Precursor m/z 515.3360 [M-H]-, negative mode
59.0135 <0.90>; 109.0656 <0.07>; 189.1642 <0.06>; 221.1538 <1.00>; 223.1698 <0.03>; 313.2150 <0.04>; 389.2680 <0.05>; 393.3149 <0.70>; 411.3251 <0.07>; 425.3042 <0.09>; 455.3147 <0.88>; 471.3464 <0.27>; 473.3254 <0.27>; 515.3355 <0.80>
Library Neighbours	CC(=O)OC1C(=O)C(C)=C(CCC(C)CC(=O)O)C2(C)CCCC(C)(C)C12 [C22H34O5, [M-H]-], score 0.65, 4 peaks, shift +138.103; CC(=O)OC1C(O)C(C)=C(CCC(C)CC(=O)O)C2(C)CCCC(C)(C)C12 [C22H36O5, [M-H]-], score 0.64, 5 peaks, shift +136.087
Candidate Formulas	C18H46FN10O4P (+1.5 ppm), C31H48O6 (-3.5 ppm), C21H45N10O3P (+3.7 ppm); 52 CHNOPSFCl formulas within 5 ppm
Formula	C31H48O6
Fragments	473.3254 C29H45O5-, 455.3147 C29H43O4-, 393.3149 C28H41O-, 221.1538 C14H21O2-, 59.0135 C2H3O2-
Neutral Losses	C2H2O (ketene) to 473.3254; C2H4O2 (acetic acid) to 455.3147
Np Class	Terpenoids / Triterpenoids
Smiles	C1(O)CCC2(C)C(CCC3(C)C2C(O)CC2C(=C(CCC=C(C)C)C(=O)O)C(OC(C)=O)CC23C)C1C
Name	fusidic acid
Instrument	Orbitrap ID-X
Collision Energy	NCE 20
